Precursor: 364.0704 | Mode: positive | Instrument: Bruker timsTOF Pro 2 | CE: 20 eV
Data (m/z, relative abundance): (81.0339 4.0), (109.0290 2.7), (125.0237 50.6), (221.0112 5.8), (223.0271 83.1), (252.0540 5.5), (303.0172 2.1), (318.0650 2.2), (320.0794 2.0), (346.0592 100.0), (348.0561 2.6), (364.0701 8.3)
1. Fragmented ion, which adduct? [M+H]+
2. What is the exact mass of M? 363.0622
3. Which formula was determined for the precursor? C16H15ClN3O5+
4. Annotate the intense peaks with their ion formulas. 346.0592 C16H13ClN3O4+; 252.0540 C11H11ClN3O2+; 223.0271 C10H8ClN2O2+; 221.0112 C10H6ClN2O2+; 125.0237 C6H5O3+
5. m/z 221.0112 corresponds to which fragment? C10H6ClN2O2+
6. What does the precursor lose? H2O (water) to 346.0592
7. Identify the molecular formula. C16H14ClN3O5
8. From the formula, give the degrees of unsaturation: 11
9. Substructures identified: carboxylic acid; amide; urea; benzene ring; furan; aryl chloride
10. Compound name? 5-({[4-chloro-3-(2-oxoimidazolidin-1-yl)phenyl]formamido}methyl)furan-2-carboxylic acid
11. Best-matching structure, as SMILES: N1(c2cc(C(=O)NCc3ccc(C(=O)O)o3)ccc2Cl)CCNC1=O
